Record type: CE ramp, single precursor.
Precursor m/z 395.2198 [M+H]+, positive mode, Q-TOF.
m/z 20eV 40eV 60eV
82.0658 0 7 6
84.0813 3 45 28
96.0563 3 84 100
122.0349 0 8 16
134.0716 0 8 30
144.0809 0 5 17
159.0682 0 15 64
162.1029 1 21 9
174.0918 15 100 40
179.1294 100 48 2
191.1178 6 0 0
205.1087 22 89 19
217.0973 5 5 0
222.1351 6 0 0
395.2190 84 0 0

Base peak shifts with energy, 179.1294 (C9H15N4+) first, then 96.0563 (C4H6N3+) at the top of the ramp.
Question: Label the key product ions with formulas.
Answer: 205.1087 C10H13N4O+; 179.1294 C9H15N4+; 174.0918 C11H12NO+; 162.1029 C9H12N3+; 159.0682 C8H7N4+; 144.0809 C10H10N+; 134.0716 C7H8N3+; 96.0563 C4H6N3+
Question: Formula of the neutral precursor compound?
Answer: C21H26N6O2
Question: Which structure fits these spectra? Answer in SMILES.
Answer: COc1cccc2[nH]cc(CCNC(=O)N3CCC(Nc4cccnn4)CC3)c12
